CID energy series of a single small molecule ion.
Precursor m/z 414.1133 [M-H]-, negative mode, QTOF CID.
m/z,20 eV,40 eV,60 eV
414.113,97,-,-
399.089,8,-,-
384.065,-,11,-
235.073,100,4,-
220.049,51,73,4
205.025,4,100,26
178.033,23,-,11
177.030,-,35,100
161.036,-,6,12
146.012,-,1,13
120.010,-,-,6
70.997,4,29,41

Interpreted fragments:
384.065 C18H14N3O5S-, 235.073 C11H11N2O4-, 178.033 C9H8NOS-
What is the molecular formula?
C20H21N3O5S
Tentative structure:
CNC(=O)c1cc(OC)c(OC)cc1NC(=O)c1sc(-c2ccc(C)o2)nc1C
What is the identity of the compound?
N-[4,5-dimethoxy-2-(methylcarbamoyl)phenyl]-4-methyl-2-(5-methylfuran-2-yl)-1,3-thiazole-5-carboxamide
